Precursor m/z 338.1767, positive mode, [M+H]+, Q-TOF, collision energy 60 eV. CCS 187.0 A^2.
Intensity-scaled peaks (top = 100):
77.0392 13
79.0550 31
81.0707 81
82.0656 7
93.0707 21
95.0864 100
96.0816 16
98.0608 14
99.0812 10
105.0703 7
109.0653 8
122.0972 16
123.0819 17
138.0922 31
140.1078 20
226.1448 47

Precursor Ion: C18H25FNO4+
Formula: C18H24FNO4
Groups: carboxylic acid, amide, benzene ring, piperidine, aryl fluoride
Smiles: O=C(O)CCC1CCN(C(=O)CCCOc2ccc(F)cc2)CC1
